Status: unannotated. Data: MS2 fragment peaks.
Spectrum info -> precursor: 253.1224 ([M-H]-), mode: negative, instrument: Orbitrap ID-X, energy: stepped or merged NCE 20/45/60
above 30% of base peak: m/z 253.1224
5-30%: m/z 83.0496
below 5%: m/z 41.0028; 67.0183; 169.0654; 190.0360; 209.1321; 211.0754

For [M-H]- the neutral molecule weighs 253.1224 + 1.0073 = 254.1297.
Q: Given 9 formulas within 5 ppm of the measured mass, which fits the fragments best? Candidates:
C9H22N2O4S -1.4 ppm, 75%
C7H16F2N6O2 -2.4 ppm, 90%
C17H18O2 -3.9 ppm, 90%
C8H20FN4O2P -4.4 ppm, 90%
Tie-break: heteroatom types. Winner C17H18O2 (-3.9 ppm, RDBE 9); runner-up C7H16F2N6O2 needs more element kinds.
Top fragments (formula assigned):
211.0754 C14H11O2-, loss of propene (C3H6)
83.0496 C5H7O-, loss of C12H10O
Fragment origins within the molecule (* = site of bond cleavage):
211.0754 *c1c(O)cc(C=Cc2ccccc2)cc1O
Natural-product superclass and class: Shikimates and Phenylpropanoids > Stilbenoids
Where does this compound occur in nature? Photorhabdus luminescens
Spectrum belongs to Benvitimod (C17H18O2); structure given as CC(C)c1c(O)cc(C=Cc2ccccc2)cc1O.
